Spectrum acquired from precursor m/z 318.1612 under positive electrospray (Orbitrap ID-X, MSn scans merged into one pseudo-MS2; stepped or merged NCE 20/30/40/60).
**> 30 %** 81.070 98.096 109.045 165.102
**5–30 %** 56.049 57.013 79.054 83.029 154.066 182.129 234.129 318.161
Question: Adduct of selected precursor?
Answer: [M+H]+
Question: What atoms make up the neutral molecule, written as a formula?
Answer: C17H20FN3O2
Question: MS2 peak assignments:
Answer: 234.129 C14H17FNO+, 182.129 C9H16N3O+, 165.102 C9H13N2O+, 154.066 C8H9FNO+, 109.045 C7H6F+, 98.096 C6H12N+, 81.070 C6H9+, 79.054 C6H7+
Question: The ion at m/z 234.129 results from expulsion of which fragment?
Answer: C3H4N2O
Question: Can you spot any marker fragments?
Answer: 109.045 = fluorobenzyl
Question: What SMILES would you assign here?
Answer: Cc1noc(C2(NC(=O)Cc3ccc(F)cc3)CCCCC2)n1
